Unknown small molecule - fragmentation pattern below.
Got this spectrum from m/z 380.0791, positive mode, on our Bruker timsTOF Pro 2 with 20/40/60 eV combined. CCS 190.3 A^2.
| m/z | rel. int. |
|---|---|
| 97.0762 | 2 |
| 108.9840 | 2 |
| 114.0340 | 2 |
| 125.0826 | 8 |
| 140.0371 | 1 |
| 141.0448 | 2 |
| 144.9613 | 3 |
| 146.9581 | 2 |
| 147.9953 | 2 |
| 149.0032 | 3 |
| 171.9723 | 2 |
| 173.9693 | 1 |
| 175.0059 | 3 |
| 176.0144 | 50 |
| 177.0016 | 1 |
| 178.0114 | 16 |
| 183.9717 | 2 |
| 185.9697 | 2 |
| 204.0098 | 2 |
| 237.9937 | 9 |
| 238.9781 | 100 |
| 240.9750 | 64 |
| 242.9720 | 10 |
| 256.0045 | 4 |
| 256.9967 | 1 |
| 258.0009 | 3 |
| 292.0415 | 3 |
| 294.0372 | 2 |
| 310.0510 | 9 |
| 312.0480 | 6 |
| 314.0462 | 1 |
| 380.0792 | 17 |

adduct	[M+H]+
formula	C15H15Cl2N7O
groups	amide; benzene ring; pyrazole; aryl chloride
smiles	CCCC(NC(=O)c1ccn(-c2ccc(Cl)cc2Cl)n1)c1nnn[nH]1
